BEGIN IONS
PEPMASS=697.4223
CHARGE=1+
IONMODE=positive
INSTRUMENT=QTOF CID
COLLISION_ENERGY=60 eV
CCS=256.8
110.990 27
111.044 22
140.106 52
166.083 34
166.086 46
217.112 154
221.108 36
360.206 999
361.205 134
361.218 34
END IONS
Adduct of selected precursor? [2M+Na]+. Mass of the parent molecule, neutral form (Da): 337.2166. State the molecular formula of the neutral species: C18H28FN3O2. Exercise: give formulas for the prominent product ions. 360.206 C18H28FN3NaO2+; 221.108 C12H14FN2O+; 166.086 C9H12NO2+; 140.106 C8H14NO+. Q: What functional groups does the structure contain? alcohol; aniline nitrogen; urea; benzene ring; pyrrolidine; aryl fluoride. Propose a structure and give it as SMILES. CC(C)CC(CO)NC(=O)NCC1CCN(c2ccc(F)cc2)C1.
